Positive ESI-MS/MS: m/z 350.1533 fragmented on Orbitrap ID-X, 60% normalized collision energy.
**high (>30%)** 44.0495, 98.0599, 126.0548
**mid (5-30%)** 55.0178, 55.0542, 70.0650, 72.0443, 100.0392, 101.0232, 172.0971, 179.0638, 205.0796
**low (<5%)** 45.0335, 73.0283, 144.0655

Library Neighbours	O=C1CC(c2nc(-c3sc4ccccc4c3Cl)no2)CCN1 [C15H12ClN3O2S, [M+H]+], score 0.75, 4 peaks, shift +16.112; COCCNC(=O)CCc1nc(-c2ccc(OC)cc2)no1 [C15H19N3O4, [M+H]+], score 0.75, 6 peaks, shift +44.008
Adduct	[M+H]+
Candidate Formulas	C17H23N3O3S (0.0 ppm), C15H25F2N3S2 (+0.7 ppm), C14H27ClF3NOS (+1.8 ppm), C15H28NO4PS (-4.7 ppm), C18H24NO4P (+5.0 ppm); 32 CHNOPSFCl formulas within 5 ppm
Formula	C17H23N3O3S
Smiles	CCOC(=O)CCC(=O)NCCn1nc(C)c(-c2ccsc2)c1C
